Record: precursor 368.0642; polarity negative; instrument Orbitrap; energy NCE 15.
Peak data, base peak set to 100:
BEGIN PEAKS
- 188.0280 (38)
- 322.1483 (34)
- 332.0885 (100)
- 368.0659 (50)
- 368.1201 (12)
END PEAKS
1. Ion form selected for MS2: [M+Cl]-
2. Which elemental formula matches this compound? C15H18ClF2NO3
3. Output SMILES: O=C(NC(CCO)C1CCOCC1)c1cc(F)c(F)cc1Cl
